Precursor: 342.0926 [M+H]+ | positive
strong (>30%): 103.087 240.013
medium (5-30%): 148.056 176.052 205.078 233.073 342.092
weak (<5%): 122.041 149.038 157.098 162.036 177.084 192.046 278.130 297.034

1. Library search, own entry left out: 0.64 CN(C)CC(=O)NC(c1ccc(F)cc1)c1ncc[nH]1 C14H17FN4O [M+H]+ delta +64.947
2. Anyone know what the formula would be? C14H16FN3O4S
3. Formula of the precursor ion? C14H17FN3O4S+
4. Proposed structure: CN(C)C(=O)CNS(=O)(=O)Cc1cc(-c2ccc(F)cc2)no1
5. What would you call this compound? 2-{[3-(4-fluorophenyl)-1,2-oxazol-5-yl]methanesulfonamido}-N,N-dimethylacetamide
6. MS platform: Bruker timsTOF Pro 2
7. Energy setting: 20 eV
8. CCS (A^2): 178.5
